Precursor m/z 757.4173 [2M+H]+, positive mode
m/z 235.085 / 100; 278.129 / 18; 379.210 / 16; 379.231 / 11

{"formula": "C22H26N4O2", "fragments": "278.129 C17H16N3O+, 235.085 C15H11N2O+", "smiles": "Cc1cccc(-n2cnc3cc(C(=O)N4CCN(CCO)C(C)C4)ccc32)c1", "instrument": "Bruker timsTOF Pro 2", "collision_energy": "60 eV", "ccs": "288.3"}
